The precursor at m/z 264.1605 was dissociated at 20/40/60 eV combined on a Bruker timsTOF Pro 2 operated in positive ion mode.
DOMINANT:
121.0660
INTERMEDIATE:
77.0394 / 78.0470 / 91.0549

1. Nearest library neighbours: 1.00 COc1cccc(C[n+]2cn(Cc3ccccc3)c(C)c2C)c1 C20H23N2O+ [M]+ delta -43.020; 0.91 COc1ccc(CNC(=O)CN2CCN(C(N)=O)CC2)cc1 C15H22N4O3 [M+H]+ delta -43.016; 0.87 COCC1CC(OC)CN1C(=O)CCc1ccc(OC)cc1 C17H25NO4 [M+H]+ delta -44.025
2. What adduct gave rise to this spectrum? [M+H]+
3. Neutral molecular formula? C15H21NO3
4. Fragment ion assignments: 121.0660 C8H9O+; 91.0549 C7H7+; 78.0470 C6H6+; 77.0394 C6H5+
5. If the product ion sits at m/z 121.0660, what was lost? C7H13NO2
6. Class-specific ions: 121.0660 = methoxybenzyl, 91.0549 = benzyl/tropylium, 77.0394 = phenyl
7. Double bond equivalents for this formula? 6
8. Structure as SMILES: COc1ccc(CN(C)C(=O)C2OCCC2C)cc1
